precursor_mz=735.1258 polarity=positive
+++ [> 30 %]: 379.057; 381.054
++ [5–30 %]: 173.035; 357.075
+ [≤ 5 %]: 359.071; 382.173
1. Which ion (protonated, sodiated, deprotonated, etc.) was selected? [2M+Na]+
2. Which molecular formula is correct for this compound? C17H13ClN4O3
3. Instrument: Bruker timsTOF Pro 2
4. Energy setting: 20/40/60 eV combined
5. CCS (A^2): 258.7
